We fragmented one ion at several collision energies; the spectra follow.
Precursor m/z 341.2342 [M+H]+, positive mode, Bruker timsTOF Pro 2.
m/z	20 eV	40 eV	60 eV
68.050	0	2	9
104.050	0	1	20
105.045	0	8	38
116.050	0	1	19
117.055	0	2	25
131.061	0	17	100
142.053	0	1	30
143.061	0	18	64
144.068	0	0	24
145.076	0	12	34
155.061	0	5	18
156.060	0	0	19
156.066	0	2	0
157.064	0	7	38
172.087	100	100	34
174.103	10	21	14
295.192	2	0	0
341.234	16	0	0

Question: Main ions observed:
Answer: 174.103 C10H12N3+, 172.087 C10H10N3+, 155.061 C10H7N2+, 143.061 C9H7N2+, 142.053 C9H6N2+, 105.045 C6H5N2+
Question: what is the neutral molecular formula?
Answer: C20H28N4O
Question: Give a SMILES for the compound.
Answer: CCOC1CC(NCc2cn(C)nc2-c2cccnc2)C12CCCC2
